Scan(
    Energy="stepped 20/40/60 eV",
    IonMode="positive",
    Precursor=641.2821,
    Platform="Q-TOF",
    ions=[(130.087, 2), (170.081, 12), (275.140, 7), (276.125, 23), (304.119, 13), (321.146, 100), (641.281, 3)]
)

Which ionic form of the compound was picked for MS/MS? [2M+H]+
Formula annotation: C16H20N2O5
Count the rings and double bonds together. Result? 8
Structure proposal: CC1(C(=O)O)CCN(C(=O)COc2ccc(CC(N)=O)cc2)C1
